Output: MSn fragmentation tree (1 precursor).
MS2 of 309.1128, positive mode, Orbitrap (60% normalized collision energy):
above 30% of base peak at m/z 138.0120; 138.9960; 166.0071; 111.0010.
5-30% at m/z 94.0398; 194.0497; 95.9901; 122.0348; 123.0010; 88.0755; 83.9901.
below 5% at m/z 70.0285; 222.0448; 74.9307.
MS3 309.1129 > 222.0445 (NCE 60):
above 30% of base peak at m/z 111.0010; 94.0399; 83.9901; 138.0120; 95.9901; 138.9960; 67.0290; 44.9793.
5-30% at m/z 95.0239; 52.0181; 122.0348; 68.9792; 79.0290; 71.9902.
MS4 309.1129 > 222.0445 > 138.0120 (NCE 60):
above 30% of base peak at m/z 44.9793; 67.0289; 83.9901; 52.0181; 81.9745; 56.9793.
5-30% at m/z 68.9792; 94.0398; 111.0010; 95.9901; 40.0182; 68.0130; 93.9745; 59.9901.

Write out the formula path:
C12H17N6O2S+ -(C4H9NO)-> C8H8N5OS+
1. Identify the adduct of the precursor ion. [M+H]+
2. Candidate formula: C12H16N6O2S
3. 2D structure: CCn1nnc2c(SCC(=O)N3CCOCC3)ncnc21
